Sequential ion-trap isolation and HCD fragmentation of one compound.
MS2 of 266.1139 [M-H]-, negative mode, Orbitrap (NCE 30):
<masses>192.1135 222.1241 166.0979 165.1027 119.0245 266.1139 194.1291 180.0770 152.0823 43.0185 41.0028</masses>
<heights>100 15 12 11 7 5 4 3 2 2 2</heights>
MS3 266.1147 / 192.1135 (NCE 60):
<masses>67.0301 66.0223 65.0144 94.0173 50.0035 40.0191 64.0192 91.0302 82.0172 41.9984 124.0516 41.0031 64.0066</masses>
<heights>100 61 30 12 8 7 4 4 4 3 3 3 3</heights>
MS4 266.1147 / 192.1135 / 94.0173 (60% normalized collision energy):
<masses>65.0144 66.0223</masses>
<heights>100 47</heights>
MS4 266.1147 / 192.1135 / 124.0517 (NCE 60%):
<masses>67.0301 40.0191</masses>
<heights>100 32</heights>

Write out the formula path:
C12H16N3O4-, minus C2H2O3 gives C10H14N3O-, minus C6H12N gives C4H2N2O-
C12H16N3O4-, minus C2H2O3 gives C10H14N3O-, minus C5H8 gives C5H6N3O-
Question: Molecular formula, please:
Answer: C12H17N3O4
Question: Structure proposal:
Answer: CCCN(CC(=O)O)C(=O)c1cnc2n1CCOC2
